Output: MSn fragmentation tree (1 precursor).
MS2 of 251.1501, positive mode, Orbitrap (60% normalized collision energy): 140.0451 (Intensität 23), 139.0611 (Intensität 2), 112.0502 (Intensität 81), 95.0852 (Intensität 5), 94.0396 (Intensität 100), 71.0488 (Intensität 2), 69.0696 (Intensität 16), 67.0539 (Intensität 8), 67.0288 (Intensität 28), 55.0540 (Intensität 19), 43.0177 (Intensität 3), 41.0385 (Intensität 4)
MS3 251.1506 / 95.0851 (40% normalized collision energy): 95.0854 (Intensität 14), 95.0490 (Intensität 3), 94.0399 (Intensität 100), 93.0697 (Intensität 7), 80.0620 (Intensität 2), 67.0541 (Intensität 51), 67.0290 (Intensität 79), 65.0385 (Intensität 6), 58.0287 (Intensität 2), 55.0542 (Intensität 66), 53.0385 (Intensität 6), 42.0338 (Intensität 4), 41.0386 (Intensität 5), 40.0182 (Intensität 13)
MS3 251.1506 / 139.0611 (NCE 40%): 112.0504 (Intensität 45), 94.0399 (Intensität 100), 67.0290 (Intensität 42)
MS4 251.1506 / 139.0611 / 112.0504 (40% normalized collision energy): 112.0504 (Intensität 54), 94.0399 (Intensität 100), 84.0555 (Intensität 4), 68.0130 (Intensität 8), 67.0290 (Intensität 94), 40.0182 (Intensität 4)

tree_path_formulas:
C12H19N4O2+, minus C5H8N4O2 gives C7H11+
C12H19N4O2+, minus C7H12O gives C5H7N4O+, minus CHN gives C4H6N3O+
Q: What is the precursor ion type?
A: [M+H]+
Q: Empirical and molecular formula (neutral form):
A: C12H18N4O2
Q: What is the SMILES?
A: CCC1(NC(=O)c2nccnc2N)CCOCC1
Q: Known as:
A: 3-amino-N-(4-ethyloxan-4-yl)pyrazine-2-carboxamide
